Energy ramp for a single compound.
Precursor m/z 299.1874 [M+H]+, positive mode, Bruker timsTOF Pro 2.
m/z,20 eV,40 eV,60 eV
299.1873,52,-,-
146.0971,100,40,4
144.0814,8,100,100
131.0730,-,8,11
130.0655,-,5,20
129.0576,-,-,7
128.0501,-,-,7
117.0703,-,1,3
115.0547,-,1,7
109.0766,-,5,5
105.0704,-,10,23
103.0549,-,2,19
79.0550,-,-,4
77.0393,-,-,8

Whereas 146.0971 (C10H12N+) is the most intense fragment under gentle conditions, 144.0814 (C10H10N+) prevails under harsh ones.
1. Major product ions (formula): 146.0971 C10H12N+; 144.0814 C10H10N+; 131.0730 C9H9N+; 130.0655 C9H8N+; 105.0704 C8H9+; 103.0549 C8H7+
2. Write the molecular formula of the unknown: C17H22N4O
3. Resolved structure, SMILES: Cc1n[nH]c(C)c1CC(=O)NC1CN(C)Cc2ccccc21
